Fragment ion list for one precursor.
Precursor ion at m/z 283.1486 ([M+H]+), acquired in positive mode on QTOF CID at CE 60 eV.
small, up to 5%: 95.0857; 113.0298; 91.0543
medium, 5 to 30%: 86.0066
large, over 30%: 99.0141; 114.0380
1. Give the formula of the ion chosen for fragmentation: C14H23N2O2S+
2. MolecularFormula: C14H22N2O2S
3. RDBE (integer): 5
4. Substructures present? amide, methoxy, thiazole
5. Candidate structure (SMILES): CCc1ncc(C(=O)NC2CC(C)(OC)C2(C)C)s1
6. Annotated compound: 2-ethyl-N-(3-methoxy-2,2,3-trimethylcyclobutyl)-1,3-thiazole-5-carboxamide
